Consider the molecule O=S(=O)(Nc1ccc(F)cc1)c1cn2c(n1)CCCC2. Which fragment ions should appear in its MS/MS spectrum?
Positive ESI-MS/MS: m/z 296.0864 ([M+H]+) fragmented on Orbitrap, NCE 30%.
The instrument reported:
strong (>30%): 203.0484 111.0478
medium (5-30%): 137.0708 123.0916 [C7H11N2+] 296.0860 [C13H15FN3O2S+] 82.0650 121.0760 [C7H9N2+]
weak (<5%): 141.0480 [C6H9N2S+] 109.0759 [C6H9N2+]
